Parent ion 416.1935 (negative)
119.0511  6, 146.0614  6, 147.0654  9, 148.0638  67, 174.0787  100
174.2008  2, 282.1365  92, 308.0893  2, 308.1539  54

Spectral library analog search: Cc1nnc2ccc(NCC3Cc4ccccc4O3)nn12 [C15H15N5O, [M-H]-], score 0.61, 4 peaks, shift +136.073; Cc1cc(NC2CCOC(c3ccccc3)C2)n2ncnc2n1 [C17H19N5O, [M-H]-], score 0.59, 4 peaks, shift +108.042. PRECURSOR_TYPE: [M+HCOO]-. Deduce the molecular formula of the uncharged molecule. C19H25N5O3. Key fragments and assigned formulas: 308.1539 C17H18N5O-; 282.1365 C15H16N5O-; 174.0787 C8H8N5-; 148.0638 C6H6N5-; 119.0511 C8H7O-. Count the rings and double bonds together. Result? 10. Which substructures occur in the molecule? alcohol; methoxy; benzene ring; imidazole; pyrimidine. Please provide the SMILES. COc1ccccc1CCN(C)c1ncnc2c1ncn2C(CO)C(C)O. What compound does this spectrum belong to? (2R,3R)-2-(6-{[2-(2-methoxyphenyl)ethyl](methyl)amino}-9H-purin-9-yl)butane-1,3-diol. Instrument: Bruker timsTOF Pro 2. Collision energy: 40 eV. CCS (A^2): 199.4.
